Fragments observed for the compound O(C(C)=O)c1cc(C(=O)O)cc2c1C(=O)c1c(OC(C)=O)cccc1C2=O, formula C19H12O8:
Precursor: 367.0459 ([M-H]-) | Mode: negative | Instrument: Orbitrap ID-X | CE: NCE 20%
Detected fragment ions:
w (below 5%) | 257.044 [C14H9O5-], 263.034 [C16H7O4-], 367.044 [C19H11O8-]
m (5-30%) | 239.034 [C14H7O4-], 299.055 [C16H11O6-], 305.044 [C18H9O5-], 323.054 [C18H11O6-]
s (above 30% of base peak) | 281.044 [C16H9O5-]
